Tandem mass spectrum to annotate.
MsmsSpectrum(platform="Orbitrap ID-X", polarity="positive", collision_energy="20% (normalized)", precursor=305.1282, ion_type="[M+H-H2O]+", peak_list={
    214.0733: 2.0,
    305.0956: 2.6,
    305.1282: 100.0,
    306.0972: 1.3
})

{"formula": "C19H18N2O3", "smiles": "c1cnc(CC(O)(c2ccccc2)c2ccc3c(c2)OCO3)n1C"}
